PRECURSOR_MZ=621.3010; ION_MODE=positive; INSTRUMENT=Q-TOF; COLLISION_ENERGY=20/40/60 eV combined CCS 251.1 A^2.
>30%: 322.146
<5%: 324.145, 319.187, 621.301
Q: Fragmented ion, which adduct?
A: [2M+Na]+
Q: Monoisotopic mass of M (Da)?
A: 299.1555
Q: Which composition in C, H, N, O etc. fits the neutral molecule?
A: C15H25NO3S
